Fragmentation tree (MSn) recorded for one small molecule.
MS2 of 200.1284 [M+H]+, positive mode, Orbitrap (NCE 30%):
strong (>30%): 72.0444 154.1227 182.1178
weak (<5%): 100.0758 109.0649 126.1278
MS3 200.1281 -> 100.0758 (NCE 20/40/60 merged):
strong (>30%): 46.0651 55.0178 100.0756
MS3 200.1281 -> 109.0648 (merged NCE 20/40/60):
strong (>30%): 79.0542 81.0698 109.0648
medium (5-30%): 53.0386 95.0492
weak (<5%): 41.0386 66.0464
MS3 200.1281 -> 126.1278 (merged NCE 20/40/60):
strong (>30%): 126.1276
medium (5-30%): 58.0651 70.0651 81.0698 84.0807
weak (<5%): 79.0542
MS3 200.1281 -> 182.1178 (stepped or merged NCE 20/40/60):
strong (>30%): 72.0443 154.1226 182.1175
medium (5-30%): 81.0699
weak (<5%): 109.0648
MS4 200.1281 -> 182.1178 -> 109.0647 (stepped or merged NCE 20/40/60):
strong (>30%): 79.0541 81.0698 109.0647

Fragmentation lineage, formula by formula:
C10H18NO3+ -(C5H8O2)-> C5H10NO+
C10H18NO3+ -(C3H9NO2)-> C7H9O+
C10H18NO3+ -(C2H2O3)-> C8H16N+
C10H18NO3+ -(H2O)-> C10H16NO2+ -(C3H7NO)-> C7H9O+
Formula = C10H17NO3
Smiles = CN(C)C(=O)C1CCC(C(=O)O)CC1
